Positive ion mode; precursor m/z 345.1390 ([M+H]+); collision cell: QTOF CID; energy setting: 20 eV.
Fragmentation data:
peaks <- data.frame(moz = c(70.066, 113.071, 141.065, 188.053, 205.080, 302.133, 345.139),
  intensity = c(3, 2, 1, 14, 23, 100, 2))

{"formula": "C17H20N4O2S", "smiles": "Cc1nc(-c2cccc(CNC(=O)C3CCCN3C(N)=O)c2)cs1"}
